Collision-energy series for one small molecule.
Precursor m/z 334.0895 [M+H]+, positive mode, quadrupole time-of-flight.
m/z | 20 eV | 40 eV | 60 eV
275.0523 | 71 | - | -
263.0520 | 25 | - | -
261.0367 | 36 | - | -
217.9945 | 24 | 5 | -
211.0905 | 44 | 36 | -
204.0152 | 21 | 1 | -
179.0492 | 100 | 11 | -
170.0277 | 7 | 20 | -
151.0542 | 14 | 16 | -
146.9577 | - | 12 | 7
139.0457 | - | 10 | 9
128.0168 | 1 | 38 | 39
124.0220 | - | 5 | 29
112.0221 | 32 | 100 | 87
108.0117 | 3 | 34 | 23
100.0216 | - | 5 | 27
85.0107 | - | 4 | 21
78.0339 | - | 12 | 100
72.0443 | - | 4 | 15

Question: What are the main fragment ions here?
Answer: 275.0523 C10H15N2O3S2+; 263.0520 C9H15N2O3S2+; 261.0367 C9H13N2O3S2+; 217.9945 C7H8NO3S2+; 204.0152 C7H10NO2S2+; 179.0492 C5H11N2O3S+; 146.9577 C4H3O2S2+; 124.0220 C6H6NS+
Question: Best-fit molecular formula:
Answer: C12H19N3O4S2
Question: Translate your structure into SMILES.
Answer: CC(=O)NCc1ccc(S(=O)(=O)N(C)CC(=O)N(C)C)s1
